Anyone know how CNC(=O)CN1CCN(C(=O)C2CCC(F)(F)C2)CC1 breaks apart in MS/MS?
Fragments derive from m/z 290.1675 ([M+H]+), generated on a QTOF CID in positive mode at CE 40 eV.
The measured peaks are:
Tall [over 30%]: m/z 85.0457 [C5H6F+] 99.0922 [C5H11N2+] 231.1312 [C11H17F2N2O+]
Medium [5 to 30%]: m/z 70.0662 [C4H8N+] 105.0516 [C5H7F2+] 156.0827 158.1296 [C7H16N3O+] 176.0890 [C8H12F2NO+] 202.1046 [C10H14F2NO+] 211.1249
Short [up to 5%]: m/z 84.0690 [C4H8N2+] 133.0463 [C6H7F2O+]
